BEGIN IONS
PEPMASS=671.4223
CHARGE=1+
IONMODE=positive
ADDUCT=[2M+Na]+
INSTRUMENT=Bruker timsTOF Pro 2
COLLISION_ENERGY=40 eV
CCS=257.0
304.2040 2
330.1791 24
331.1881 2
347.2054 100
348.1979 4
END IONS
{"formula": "C16H28N4O3", "fragments": "347.2054 C16H28N4NaO3+; 330.1791 C16H25N3NaO3+"}
